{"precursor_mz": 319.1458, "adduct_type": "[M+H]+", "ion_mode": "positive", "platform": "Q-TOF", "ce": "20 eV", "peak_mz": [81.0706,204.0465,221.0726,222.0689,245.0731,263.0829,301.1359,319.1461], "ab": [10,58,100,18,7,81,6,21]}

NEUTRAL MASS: 318.1380
PRECURSOR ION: C17H20FN2O3+
FORMULA: C17H19FN2O3
SMILES: Cc1oc(-c2ccccc2F)nc1C(=O)NC1COC(C)(C)C1
